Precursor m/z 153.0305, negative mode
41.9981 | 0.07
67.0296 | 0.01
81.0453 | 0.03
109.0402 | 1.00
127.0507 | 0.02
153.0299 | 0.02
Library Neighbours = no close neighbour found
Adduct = [M-H]-
Formula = C6H6N2O3
Diagnostic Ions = 41.9981 = cyanate
Smiles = O=C(O)Cn1cnccc1=O
Instrument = Orbitrap ID-X
Collision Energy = NCE 20%
